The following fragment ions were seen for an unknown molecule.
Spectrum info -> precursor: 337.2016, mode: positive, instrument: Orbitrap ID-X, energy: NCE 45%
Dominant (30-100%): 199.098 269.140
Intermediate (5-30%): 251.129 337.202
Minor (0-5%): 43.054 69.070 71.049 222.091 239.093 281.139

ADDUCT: [M+H]+
NEUTRAL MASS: 336.1950
PRECURSOR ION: C20H25N4O+
FRAGMENTS: 269.140 C15H17N4O+, 251.129 C15H15N4+, 199.098 C11H11N4+
FORMULA: C20H24N4O
RDBE: 11
SMILES: CCCc1nc(-c2cc3ccc(C)cc3nc2NC2CCCC2)no1
